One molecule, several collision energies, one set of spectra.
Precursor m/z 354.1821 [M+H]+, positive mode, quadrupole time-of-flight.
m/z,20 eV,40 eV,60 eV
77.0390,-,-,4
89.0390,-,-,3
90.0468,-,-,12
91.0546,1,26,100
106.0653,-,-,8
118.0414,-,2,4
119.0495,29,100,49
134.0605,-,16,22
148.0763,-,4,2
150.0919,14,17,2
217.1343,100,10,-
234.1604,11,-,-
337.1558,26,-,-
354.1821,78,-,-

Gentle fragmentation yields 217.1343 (C13H17N2O+) as the main ion, while stronger fragmentation makes 91.0546 (C7H7+) the main ion.
{"fragments": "337.1558 C20H21N2O3+; 217.1343 C13H17N2O+; 150.0919 C9H12NO+; 134.0605 C8H8NO+; 119.0495 C8H7O+; 91.0546 C7H7+; 90.0468 C7H6+", "formula": "C20H23N3O3", "smiles": "CN(C(=O)c1cccc(COc2ccccc2C(N)=O)c1)C1CCNC1"}
